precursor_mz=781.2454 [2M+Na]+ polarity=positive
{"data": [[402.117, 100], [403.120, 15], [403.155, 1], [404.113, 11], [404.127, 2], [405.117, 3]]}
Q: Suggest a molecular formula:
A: C16H21ClF3N3O2
Q: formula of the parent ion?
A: C32H42Cl2F6N6NaO4+
Q: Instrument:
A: Bruker timsTOF Pro 2
Q: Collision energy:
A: 20 eV
Q: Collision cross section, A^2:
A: 249.0
